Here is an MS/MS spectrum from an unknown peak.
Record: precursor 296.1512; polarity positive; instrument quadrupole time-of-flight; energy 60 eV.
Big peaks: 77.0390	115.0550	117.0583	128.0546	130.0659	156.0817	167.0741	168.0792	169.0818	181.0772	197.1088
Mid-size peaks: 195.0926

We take [M+H]+, so the intact neutral weighs 296.1512 - 1.0073 = 295.1439 Da.
There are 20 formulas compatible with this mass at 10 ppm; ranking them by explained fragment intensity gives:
C16H17N5O +2.1 ppm, 78%
C13H18FN5O2 -1.8 ppm, 62%
C14H22N3O2P -3.5 ppm, 62%
C13H21N5OS -9.3 ppm, 57%
C15H21NO5 +6.6 ppm, 48%
Best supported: C16H17N5O, mass error +2.1 ppm, RDBE 11.
So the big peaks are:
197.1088 C13H13N2+, loss of C3H5N3O
195.0926 C13H11N2+, loss of C3H7N3O
181.0772 C12H9N2+, loss of C4H9N3O
167.0741 C12H9N+, loss of C4H9N4O
77.0390 C6H5+, loss of C10H13N5O; phenyl
Bond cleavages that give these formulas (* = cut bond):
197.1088 *Cc1nn(-c2ccccc2)c2c1CCC2
195.0926 *Cc1nn(-c2ccccc2)c2c1CCC2
181.0772 *c1nn(-c2ccccc2)c2c1CCC2
77.0390 *c1ccccc1
The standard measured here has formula C16H17N5O and structure Cn1cnn(Cc2nn(-c3ccccc3)c3c2CCC3)c1=O.
